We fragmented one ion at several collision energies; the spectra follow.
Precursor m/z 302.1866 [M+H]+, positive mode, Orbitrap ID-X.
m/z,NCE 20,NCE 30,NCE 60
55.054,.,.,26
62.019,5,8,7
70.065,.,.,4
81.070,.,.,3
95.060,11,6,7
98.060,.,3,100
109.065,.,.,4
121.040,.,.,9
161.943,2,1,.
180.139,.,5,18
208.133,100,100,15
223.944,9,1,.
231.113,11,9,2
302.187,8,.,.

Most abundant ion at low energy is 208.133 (C12H18NO2+); at high energy it is 98.060 (C5H8NO+).
- Assign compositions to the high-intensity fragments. 231.113 C13H15N2O2+, 208.133 C12H18NO2+, 180.139 C11H18NO+, 98.060 C5H8NO+, 95.060 C5H7N2+, 55.054 C4H7+
- So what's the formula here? C17H23N3O2
- Identify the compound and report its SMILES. O=C(Nc1ccncc1)C1CCCCC1C(=O)N1CCCC1
